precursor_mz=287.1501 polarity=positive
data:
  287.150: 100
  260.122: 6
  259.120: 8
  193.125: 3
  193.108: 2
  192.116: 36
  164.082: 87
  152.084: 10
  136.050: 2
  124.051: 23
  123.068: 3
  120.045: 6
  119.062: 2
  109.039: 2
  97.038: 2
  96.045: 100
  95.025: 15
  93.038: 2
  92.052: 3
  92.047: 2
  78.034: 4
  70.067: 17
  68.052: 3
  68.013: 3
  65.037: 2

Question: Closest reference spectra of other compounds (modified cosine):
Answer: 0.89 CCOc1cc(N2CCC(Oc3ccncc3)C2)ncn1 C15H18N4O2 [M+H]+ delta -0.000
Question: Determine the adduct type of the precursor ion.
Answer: [M+H]+
Question: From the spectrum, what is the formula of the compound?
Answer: C15H18N4O2
Question: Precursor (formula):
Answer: C15H19N4O2+
Question: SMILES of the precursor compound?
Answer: CCOc1cc(N2CCC(Oc3cccnc3)C2)ncn1
Question: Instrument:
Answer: Bruker timsTOF Pro 2
Question: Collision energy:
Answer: stepped 20/40/60 eV
Question: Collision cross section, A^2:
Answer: 169.9
